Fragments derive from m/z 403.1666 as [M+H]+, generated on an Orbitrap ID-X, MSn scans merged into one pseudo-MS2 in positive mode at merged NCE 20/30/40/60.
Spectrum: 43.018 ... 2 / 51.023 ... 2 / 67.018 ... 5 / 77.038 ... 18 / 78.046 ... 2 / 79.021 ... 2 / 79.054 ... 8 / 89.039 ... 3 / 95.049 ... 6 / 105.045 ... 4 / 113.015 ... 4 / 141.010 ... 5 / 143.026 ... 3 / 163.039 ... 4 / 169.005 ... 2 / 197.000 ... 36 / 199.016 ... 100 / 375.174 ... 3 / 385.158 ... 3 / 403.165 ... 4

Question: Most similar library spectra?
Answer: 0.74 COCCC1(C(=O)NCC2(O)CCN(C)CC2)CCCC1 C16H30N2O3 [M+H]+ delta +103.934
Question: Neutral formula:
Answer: C23H27ClO4
Question: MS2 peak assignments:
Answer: 199.016 C9H8ClO3+; 197.000 C9H6ClO3+; 77.038 C6H5+
Question: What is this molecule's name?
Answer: Ilicicolin E
Question: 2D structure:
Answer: CC(C=CC1(C)C(C)C=CC(=O)C1C)=CCc1c(O)c(Cl)c(C)c(C=O)c1O
Question: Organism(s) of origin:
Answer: Neonectria ditissima
